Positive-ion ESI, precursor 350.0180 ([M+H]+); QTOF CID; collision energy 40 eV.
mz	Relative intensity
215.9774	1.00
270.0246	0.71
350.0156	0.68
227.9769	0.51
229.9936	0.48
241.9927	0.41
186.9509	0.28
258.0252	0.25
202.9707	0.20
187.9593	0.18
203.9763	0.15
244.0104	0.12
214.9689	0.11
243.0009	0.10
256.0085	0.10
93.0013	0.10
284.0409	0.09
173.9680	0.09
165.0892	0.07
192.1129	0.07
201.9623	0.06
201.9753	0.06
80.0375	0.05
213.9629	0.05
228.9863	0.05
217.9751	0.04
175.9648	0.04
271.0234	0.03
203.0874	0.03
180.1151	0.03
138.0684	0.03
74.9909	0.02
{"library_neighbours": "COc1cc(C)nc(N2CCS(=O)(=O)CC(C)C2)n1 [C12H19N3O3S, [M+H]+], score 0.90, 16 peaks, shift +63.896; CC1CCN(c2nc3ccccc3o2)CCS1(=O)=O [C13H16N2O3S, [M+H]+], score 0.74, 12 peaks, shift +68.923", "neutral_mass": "349.0096", "formula": "C11H16BrN3O3S", "smiles": "COc1nc(N2CCS(=O)(=O)CC(C)C2)ncc1Br"}
